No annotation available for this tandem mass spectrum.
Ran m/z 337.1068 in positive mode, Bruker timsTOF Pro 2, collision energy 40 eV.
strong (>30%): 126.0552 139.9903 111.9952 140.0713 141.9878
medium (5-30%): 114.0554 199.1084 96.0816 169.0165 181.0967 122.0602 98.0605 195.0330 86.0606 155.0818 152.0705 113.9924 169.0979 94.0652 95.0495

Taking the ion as [M+H]+, the neutral mass is 337.1068 - 1.0073 = 336.0995 Da.
Taking C15H17ClN4O3 from the 92 candidates at 10 ppm (+1.8 ppm error, RDBE 9).
Interpretation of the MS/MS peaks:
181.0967 C9H13N2O2+, loss of C6H5ClN2O
169.0165 C7H6ClN2O+, loss of C8H12N2O2
140.0713 C7H10NO2+, loss of C8H8ClN3O
139.9903 C6H3ClNO+, loss of C9H15N3O2
126.0552 C6H8NO2+, loss of C9H10ClN3O
122.0602 C7H8NO+, loss of C8H10ClN3O2
114.0554 C5H8NO2+, loss of C10H10ClN3O
111.9952 C5H3ClN+, loss of C10H15N3O3
96.0816 C6H10N+, loss of C9H8ClN3O3
Identified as CNC(=O)C1CC(=O)N(C2CN(C(=O)c3cncc(Cl)c3)C2)C1 (molecular formula C15H17ClN4O3).
